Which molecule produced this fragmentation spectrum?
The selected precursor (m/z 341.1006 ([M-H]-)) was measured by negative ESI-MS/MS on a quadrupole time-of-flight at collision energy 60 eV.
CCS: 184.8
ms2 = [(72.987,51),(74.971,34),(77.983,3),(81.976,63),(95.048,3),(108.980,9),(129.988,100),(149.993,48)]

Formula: C13H16F2N6OS
Smiles: Cc1c(NC(=O)Nc2nnc(C(F)F)s2)cnn1C1CCCC1
